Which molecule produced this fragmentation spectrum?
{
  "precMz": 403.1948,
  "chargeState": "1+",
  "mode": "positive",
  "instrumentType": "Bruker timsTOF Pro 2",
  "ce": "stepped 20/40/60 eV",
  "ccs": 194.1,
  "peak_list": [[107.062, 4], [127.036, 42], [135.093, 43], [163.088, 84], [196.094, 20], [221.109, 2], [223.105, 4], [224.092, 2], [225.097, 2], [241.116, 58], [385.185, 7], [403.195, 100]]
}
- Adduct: [M+H]+
- Best-fit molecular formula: C21H24F2N4O2
- Structure, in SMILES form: O=C(Cc1n[nH]c2c1CCCC2)NC1CCCN(Cc2ccc(F)cc2F)C1=O
